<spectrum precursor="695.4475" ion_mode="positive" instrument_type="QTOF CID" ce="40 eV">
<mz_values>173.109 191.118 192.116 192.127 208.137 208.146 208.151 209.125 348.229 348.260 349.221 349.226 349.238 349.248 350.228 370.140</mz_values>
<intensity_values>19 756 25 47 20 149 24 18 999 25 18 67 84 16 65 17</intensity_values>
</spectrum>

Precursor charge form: [2M+H]+. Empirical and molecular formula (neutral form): C19H29N3O3. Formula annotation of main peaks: 348.229 C19H30N3O3+, 208.146 C11H18N3O+, 191.118 C11H15N2O+. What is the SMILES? Cn1cc(C(=O)NC2CCOC3(CCOC3)C2)c(C2CCCCC2)n1.
